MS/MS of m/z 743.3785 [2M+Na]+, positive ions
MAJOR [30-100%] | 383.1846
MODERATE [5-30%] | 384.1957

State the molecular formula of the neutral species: C22H24N4O. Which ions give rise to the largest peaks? 383.1846 C22H24N4NaO+. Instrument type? Bruker timsTOF Pro 2. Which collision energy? 20/40/60 eV combined.
